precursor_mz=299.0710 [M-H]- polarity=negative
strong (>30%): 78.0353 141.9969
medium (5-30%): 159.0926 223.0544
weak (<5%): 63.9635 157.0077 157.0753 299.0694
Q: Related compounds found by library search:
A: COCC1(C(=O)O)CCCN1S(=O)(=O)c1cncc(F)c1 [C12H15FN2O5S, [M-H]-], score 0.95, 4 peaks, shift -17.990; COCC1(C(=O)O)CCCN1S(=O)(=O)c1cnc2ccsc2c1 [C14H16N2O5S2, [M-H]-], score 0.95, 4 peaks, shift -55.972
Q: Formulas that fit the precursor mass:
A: C10H10F2N6O3 (+0.1 ppm), C8H12F4N6S (+0.8 ppm), C12H16N2O5S (+0.9 ppm), C15H15F3OS (-4.3 ppm), C14H18Cl2N2O (-4.5 ppm); 59 CHNOPSFCl formulas within 10 ppm
Q: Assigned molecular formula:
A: C12H16N2O5S
Q: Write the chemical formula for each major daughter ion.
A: 223.0544 C10H11N2O2S-; 141.9969 C5H4NO2S-; 78.0353 C5H4N-
Q: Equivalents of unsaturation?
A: 6
Q: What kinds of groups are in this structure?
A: carboxylic acid; methoxy; sulfonamide; pyridine; pyrrolidine
Q: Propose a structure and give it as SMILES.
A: COCC1(C(=O)O)CCCN1S(=O)(=O)c1cccnc1
Q: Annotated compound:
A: 2-(methoxymethyl)-1-(pyridine-3-sulfonyl)pyrrolidine-2-carboxylic acid
Q: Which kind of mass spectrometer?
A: Bruker timsTOF Pro 2
Q: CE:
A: 20/40/60 eV combined
Q: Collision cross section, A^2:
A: 161.0
